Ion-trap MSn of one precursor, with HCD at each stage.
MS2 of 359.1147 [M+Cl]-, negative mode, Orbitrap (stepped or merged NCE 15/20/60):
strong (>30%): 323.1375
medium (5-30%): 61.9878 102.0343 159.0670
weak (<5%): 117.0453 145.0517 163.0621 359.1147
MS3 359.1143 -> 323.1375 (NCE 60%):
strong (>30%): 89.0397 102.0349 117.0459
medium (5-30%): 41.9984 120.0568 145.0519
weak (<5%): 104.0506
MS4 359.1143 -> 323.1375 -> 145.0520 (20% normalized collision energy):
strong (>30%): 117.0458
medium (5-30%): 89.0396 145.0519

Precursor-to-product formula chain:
C15H16ClN8O- -(ClH)-> C15H15N8O- -(C8H10N4O)-> C7H5N4-
1. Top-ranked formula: C15H16N8O
2. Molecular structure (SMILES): O=C(Cn1nnc(-c2ccccc2)n1)NC1CCc2ncnn2C1
